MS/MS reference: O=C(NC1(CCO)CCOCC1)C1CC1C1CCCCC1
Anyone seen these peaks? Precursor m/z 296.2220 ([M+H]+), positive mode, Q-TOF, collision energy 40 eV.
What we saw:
67.055 14
72.045 100
77.039 27
79.055 26
81.070 62
83.049 3
83.086 4
91.055 57
93.071 32
105.071 16
107.086 8
109.102 10
123.118 5
133.102 22
151.112 7
168.139 32
CCS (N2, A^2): 176.0
